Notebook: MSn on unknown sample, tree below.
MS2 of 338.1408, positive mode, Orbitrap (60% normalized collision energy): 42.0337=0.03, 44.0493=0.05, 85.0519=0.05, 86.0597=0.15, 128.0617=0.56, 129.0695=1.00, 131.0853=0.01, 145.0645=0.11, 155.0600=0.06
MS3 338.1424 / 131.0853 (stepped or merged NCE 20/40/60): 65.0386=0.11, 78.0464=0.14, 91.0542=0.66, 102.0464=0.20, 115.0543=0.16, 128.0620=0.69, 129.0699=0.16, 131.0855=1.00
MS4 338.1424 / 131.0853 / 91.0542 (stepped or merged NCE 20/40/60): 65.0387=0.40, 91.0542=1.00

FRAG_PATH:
C17H24NO4S+, minus C7H13NO4S gives C10H11+, minus C3H4 gives C7H7+
Which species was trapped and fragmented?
[M+H]+
What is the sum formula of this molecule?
C17H23NO4S
Assigned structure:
CC(C)S(=O)(=O)CC(=O)N1CCOC2(CCc3ccccc32)C1
